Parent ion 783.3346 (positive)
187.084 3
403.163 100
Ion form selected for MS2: [2M+Na]+. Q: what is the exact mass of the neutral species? 380.1736. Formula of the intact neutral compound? C22H24N2O4. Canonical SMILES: COc1ccc2c(c1)C1(CCO2)CC1C(=O)NC(C)(C(N)=O)c1ccccc1. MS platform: Bruker timsTOF Pro 2. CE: stepped 20/40/60 eV. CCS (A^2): 268.2.
